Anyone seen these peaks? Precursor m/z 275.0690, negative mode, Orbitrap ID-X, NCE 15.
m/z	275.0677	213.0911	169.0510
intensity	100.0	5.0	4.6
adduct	[M+Cl]-
formula	C12H16O5
smiles	CC(C)(O)C1OC1C1=CC(=O)C2(C)OC2C1O
name	Acremine I
reported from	Acremonium byssoides
